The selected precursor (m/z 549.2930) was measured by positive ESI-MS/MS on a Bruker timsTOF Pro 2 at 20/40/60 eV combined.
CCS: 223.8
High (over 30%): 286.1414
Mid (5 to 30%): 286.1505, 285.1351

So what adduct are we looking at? [2M+Na]+
Based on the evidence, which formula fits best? C15H21NO3
Identify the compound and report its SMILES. O=C(Cc1ccccc1O)NCC1(O)CCCCC1
Record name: N-[(1-hydroxycyclohexyl)methyl]-2-(2-hydroxyphenyl)acetamide
